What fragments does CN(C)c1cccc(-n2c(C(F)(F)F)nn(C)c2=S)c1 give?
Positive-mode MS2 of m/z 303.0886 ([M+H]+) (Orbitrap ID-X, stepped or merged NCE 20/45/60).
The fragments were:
mz_array: [42.0336,79.0538,91.0538,95.0487,105.0569,120.0803,121.0881,303.0887]
intensity_array: [0.075,0.110,0.090,0.080,0.135,0.742,0.773,1.000]
assignment: ["C2H4N+","C6H7+","C7H7+",null,null,"C8H10N+",null,"C12H14F3N4S+"]
